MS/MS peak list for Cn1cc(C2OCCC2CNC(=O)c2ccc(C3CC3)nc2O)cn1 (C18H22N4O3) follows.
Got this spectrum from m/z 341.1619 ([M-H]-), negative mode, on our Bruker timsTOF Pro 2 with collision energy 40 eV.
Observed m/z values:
[
	341.1630 ... 1000
	134.0609 ... 916
	177.0669 ... 75
	132.0446 ... 73
	160.0399 ... 45
	159.0557 ... 26
	92.0140 ... 25
	66.0352 ... 25
]
